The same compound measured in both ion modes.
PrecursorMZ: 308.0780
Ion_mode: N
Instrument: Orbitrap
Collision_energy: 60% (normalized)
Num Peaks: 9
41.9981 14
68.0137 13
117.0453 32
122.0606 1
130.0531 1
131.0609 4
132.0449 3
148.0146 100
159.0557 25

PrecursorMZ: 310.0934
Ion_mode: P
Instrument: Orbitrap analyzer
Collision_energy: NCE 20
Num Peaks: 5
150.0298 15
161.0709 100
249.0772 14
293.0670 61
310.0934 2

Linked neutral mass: 309.0853 from 308.0780 as [M-H]-, 309.0861 from 310.0934 as [M+H]+
{"formula": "C15H11N5O3", "fragments": "from the [M+H]+ precursor, 293.0670 C15H9N4O3+; 249.0772 C14H9N4O+; 161.0709 C9H9N2O+; 150.0298 C6H4N3O2+", "smiles": "NC(=O)c1nccnc1C(=O)Nc1cccc(-c2ncco2)c1"}
